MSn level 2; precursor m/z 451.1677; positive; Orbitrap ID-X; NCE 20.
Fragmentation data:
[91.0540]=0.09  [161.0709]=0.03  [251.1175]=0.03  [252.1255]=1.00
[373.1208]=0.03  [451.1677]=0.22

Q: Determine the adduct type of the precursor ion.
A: [M+H]+
Q: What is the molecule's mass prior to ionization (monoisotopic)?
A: 450.1613
Q: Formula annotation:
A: C25H26N2O4S
Q: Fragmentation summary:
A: 251.1175 C16H15N2O+, 91.0540 C7H7+
Q: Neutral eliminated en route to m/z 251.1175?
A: C9H12O3S
Q: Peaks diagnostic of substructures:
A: 91.0540 = benzyl/tropylium
Q: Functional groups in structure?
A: lactam; aniline nitrogen; sulfonamide; benzene ring
Q: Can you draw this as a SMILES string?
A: CCOc1ccc(C)cc1S(=O)(=O)Nc1ccc2c(c1)CCC(=O)N2Cc1ccccc1
